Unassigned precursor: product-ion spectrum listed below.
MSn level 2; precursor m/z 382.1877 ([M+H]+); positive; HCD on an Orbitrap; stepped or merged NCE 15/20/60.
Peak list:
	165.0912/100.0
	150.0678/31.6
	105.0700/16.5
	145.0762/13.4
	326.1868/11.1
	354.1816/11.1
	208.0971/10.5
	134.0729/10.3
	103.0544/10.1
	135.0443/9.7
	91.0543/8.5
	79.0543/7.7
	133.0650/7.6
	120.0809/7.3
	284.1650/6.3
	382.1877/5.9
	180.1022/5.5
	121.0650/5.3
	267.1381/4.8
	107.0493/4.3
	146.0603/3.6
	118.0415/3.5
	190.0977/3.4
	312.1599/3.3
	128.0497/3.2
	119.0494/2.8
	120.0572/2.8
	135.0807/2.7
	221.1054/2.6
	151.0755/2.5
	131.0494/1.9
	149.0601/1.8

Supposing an [M+H]+ ion, M works out to 382.1877 - 1.0073 = 381.1804 Da.
30 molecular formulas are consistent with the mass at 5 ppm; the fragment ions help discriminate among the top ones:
C11H25FN9O3P +0.6 ppm, 92%
C20H23N5O3 +0.9 ppm, 100%
C17H24FN5O4 -2.1 ppm, 93%
C18H28N3O4P -3.5 ppm, 91%
C14H24N9O2P +3.6 ppm, 91%
Preferred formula C20H23N5O3 -- +0.9 ppm, RDBE 12, strongest fragment support.
Assign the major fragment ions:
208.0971 C11H14NO3+, loss of C9H10N4
165.0912 C10H13O2+, loss of C10H11N5O
150.0678 C9H10O2+, loss of C11H14N5O
135.0443 C8H7O2+, loss of C12H17N5O
134.0729 C9H10O+, loss of C11H14N5O2
105.0700 C8H9+, loss of C12H15N5O3
103.0544 C8H7+, loss of C12H17N5O3
91.0543 C7H7+, loss of C13H17N5O3; benzyl/tropylium
79.0543 C6H7+, loss of C14H17N5O3
Assigned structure COc1ccc(CCNC(=O)C(Cc2ccccc2)n2cnnn2)cc1OC; molecular formula C20H23N5O3.
Note: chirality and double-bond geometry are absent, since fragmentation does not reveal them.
